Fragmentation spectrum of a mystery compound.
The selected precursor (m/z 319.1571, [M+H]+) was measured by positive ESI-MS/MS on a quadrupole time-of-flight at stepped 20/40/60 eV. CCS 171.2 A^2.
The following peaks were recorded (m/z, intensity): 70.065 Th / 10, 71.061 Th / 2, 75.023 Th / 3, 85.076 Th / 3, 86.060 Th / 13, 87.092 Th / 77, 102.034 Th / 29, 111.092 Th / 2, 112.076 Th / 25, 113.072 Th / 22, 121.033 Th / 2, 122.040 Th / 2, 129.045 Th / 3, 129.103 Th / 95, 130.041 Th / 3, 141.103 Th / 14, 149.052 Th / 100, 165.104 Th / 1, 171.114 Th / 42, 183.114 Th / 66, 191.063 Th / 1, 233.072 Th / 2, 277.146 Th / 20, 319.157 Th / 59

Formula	C16H19FN4O2
Smiles	CC(=O)N1CCN(C(=O)CCNc2ccc(C#N)cc2F)CC1
Name	4-{[3-(4-acetylpiperazin-1-yl)-3-oxopropyl]amino}-3-fluorobenzonitrile
